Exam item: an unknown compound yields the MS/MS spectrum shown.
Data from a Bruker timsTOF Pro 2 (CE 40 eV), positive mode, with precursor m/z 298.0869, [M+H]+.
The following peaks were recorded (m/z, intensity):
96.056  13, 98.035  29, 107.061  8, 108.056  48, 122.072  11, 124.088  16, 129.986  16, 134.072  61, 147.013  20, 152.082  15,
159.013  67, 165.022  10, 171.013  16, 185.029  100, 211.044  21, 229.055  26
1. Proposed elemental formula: C12H13ClFN5O
2. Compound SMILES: Fc1cc(Cl)cnc1NCC1CCC(c2ncn[nH]2)O1
